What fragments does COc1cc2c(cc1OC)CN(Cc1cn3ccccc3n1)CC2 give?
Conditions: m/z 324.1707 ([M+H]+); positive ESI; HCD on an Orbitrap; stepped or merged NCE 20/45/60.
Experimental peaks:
105.0444 : 10 | 131.0601 : 100 | 160.0870 : 8 | 192.1020 : 3 | 324.1708 : 60
